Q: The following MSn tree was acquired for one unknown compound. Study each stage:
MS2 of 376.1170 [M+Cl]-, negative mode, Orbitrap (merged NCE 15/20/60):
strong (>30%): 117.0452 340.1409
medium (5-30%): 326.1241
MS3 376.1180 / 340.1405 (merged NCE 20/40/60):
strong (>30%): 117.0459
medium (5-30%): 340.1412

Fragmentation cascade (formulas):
C17H19ClN5O3-, minus ClH gives C17H18N5O3-
Proposed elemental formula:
C17H19N5O3
Top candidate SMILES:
COC(=O)C(C)(Cn1cnc2ccccc21)NC(=O)Cn1cccn1
